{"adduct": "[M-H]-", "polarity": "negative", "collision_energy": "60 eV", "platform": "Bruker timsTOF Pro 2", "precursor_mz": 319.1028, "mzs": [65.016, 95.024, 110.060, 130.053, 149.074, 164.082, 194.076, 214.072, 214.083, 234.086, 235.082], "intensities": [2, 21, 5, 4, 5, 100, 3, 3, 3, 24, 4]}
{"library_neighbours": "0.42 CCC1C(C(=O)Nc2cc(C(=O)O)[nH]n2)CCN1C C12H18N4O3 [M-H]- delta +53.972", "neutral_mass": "320.1096", "formula": "C12H15F3N4O3", "smiles": "O=C(O)c1cc(NC(=O)C2CCCN(CC(F)(F)F)C2)n[nH]1"}
